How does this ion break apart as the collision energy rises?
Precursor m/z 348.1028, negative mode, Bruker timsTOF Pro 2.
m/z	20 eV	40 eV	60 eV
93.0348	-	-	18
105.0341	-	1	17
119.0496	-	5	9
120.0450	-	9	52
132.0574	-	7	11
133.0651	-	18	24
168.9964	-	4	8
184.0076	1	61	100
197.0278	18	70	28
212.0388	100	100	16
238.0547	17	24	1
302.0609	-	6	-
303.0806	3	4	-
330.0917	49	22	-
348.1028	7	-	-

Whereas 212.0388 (C9H10NO3S-) is the most intense fragment under gentle conditions, 184.0076 (C7H6NO3S-) prevails under harsh ones.
Question: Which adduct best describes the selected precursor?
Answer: [M-H]-
Question: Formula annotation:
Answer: C16H19N3O4S
Question: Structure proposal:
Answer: O=S(=O)(NC1CC(O)C1n1cccn1)c1ccc2c(c1)CCCO2
